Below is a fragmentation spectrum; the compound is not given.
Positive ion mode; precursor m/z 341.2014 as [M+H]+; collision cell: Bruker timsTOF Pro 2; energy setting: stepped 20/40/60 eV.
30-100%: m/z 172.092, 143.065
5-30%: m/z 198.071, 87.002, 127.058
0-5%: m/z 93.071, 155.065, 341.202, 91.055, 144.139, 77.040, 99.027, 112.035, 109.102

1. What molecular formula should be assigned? C16H28N4O2S
2. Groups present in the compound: urea
3. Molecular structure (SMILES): CC1CC(CNC(=O)NCc2nnc(C(C)(C)C)s2)CC(C)O1
